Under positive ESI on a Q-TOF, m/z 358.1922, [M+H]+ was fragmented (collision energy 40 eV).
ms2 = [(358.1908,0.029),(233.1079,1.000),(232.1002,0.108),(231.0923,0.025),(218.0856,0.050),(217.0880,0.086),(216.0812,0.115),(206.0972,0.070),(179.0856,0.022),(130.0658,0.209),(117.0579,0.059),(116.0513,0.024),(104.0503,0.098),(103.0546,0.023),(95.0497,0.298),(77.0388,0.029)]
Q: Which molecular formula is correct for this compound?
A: C23H23N3O
Q: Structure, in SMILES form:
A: CN(Cc1cn(-c2ccccc2)nc1-c1ccccc1)C(=O)C1=CCCC1
Q: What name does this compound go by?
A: N-[(1,3-diphenyl-1H-pyrazol-4-yl)methyl]-N-methylcyclopent-1-ene-1-carboxamide
